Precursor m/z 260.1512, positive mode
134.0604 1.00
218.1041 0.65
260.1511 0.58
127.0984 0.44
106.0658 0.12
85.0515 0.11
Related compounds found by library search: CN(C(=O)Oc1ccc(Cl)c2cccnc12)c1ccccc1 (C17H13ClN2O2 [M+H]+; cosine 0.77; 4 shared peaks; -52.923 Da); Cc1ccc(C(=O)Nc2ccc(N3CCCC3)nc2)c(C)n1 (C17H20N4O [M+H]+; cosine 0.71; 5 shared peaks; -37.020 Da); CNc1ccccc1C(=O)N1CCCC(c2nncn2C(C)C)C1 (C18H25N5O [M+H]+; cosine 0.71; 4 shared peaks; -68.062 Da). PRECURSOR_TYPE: [M+H]+. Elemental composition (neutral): C13H17N5O. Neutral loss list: C3H6 (propene) to 218.1041. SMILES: CC(C)n1ncnc1NC(=O)CCc1ccncc1. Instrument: Bruker timsTOF Pro 2. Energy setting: 20 eV. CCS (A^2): 164.4.
